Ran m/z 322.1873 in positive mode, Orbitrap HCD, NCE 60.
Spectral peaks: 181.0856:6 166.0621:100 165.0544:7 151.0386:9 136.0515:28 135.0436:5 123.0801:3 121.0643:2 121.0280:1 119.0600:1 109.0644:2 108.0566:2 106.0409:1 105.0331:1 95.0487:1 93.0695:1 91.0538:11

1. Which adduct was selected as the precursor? [M+H]+
2. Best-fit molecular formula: C15H23N5O3
3. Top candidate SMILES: CCCCn1nnnc1NCc1ccc(OC)c(OC)c1OC
